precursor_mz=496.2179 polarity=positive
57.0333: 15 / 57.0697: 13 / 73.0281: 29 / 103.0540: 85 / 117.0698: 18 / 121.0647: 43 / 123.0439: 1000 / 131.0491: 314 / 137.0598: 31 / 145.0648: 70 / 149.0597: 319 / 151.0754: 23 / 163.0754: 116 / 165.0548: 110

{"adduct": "[M+NH4]+", "formula": "C24H30O10", "fragments": "165.0548 C9H9O3+, 163.0754 C10H11O2+, 149.0597 C9H9O2+, 145.0648 C10H9O+, 131.0491 C9H7O+, 123.0439 C7H7O2+, 121.0647 C8H9O+, 103.0540 C8H7+", "class": "Diarylheptanoids / Linear diarylheptanoids", "np_class": "Shikimates and Phenylpropanoids > Diarylheptanoids > Linear diarylheptanoids", "name": "Oregonin", "smiles": "O=C(CCc1ccc(O)c(O)c1)CC(CCc1ccc(O)c(O)c1)OC1OCC(O)C(O)C1O", "instrument": "Orbitrap ID-X", "collision_energy": "60% (normalized)"}
